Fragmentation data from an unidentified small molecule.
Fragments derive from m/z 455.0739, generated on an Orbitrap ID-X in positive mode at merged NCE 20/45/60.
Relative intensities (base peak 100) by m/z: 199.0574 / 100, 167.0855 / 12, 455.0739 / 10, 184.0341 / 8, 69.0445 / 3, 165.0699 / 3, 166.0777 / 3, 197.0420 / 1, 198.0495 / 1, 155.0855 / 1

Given [M+H]+, one obtains M = 455.0739 - 1.0073 = 454.0666 Da.
Taking C24H20Cl2N2OS from the 205 candidates at 5 ppm (-1.6 ppm error, RDBE 15).
Given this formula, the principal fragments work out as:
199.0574 C13H11S+, loss of C11H10Cl2N2O
184.0341 C12H8S+, loss of C12H13Cl2N2O
69.0445 C3H5N2+, loss of C21H16Cl2OS
Fragmentation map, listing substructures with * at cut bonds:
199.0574 *Cc1ccc(Sc2ccccc2)cc1
184.0341 *c1ccc(Sc2ccccc2)cc1
69.0445 *n1ccnc1
Assigned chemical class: Organosulfur compounds > Thioethers > Aryl thioethers
The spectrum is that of Fenticonazole, C24H20Cl2N2OS, SMILES Clc1ccc(C(Cn2ccnc2)OCc2ccc(Sc3ccccc3)cc2)c(Cl)c1.
